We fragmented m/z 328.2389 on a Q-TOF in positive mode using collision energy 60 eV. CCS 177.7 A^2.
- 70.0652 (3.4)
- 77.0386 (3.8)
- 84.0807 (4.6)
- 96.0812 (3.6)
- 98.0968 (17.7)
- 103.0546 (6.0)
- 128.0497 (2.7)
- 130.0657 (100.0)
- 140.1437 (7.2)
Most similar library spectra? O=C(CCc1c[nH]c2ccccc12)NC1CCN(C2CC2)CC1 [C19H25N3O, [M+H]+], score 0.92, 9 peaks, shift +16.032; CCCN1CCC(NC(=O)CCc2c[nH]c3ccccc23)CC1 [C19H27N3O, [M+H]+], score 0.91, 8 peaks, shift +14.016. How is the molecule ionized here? [M+H]+. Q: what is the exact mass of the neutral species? 327.2311. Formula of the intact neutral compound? C20H29N3O. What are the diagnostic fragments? 130.0657 = indolylmethyl (quinolinium); 84.0807 = tetrahydropyridinium (piperidine type); 77.0386 = phenyl. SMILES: CCCCN1CCC(NC(=O)CCc2c[nH]c3ccccc23)CC1.
